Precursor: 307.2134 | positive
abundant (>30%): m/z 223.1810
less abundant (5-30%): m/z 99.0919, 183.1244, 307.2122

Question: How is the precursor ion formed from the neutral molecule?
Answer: [M+H]+
Question: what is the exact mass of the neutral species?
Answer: 306.2056
Question: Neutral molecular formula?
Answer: C16H26N4O2
Question: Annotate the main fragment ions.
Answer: 223.1810 C13H23N2O+; 183.1244 C8H15N4O+; 99.0919 C5H11N2+
Question: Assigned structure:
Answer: C1(CCC(=O)N2CCN(Cc3nnc(C)o3)CC2)CCCC1
Question: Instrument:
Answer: Bruker timsTOF Pro 2
Question: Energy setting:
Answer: 20 eV
Question: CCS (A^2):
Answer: 181.6
